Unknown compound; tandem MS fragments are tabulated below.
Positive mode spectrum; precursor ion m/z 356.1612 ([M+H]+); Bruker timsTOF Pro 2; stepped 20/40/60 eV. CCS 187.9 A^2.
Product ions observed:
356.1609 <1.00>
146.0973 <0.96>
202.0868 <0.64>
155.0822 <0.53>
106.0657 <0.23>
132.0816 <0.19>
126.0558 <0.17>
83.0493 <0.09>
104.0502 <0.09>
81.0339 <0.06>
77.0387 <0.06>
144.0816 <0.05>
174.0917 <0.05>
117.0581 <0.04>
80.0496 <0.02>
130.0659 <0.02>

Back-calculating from [M+H]+, 356.1612 - 1.0073 yields a neutral mass of 355.1539 Da.
Searched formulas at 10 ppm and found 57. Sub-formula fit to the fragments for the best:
C12H21N9O2S +0.1 ppm, 100%
C16H22FN3O5 -1.2 ppm, 100%
C19H21N3O4 +2.0 ppm, 100%
Coverage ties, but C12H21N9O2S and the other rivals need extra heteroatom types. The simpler C19H21N3O4 is right (+2.0 ppm; RDBE 11).
Formulas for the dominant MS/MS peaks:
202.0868 C12H12NO2+, loss of C7H10N2O2
155.0822 C7H11N2O2+, loss of C12H11NO2
146.0973 C10H12N+, loss of C9H10N2O4
132.0816 C9H10N+, loss of C10H12N2O4
126.0558 C6H8NO2+, loss of C13H14N2O2
106.0657 C7H8N+, loss of C12H14N2O4
104.0502 C7H6N+, loss of C12H16N2O4
83.0493 C5H7O+, loss of C14H15N3O3
81.0339 C5H5O+, loss of C14H17N3O3
Structural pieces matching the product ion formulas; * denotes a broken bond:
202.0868 *C(=O)C1CCCN(c2ccccc2)C1=O
155.0822 *N1CC(c2cc(CO)on2)C1
132.0816 *CCCN(*)c1ccccc1
106.0657 *CN(*)c1ccccc1
Hit: 3-{3-[5-(hydroxymethyl)-1,2-oxazol-3-yl]azetidine-1-carbonyl}-1-phenylpiperidin-2-one, C19H21N3O4, O=C(C1CCCN(c2ccccc2)C1=O)N1CC(c2cc(CO)on2)C1
